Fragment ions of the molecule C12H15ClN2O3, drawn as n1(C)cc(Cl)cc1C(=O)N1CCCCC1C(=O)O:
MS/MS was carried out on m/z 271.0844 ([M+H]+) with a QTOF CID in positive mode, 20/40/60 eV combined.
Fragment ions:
mass_to_charge: [142.0061,114.0108,86.9998,78.0339,84.0810,79.0416]
rel_int: [100,12,7,6,4,3]
